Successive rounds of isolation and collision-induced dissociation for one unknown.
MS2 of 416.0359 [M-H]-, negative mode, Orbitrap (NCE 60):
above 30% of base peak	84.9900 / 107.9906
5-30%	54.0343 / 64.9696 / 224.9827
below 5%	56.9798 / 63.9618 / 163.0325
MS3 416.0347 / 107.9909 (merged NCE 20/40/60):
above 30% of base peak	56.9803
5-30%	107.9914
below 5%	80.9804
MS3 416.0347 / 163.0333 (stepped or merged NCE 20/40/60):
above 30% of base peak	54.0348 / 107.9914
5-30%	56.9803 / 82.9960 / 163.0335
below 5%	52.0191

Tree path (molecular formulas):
C16H13F3N3O3S2-, minus C11H11F3N2O3S gives C5H2NS-
C16H13F3N3O3S2-, minus C8H6F3NO3S gives C8H7N2S-
Question: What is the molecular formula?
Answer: C16H14F3N3O3S2
Question: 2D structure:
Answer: Cn1nc(-c2cccs2)cc1CNS(=O)(=O)c1ccc(OC(F)(F)F)cc1
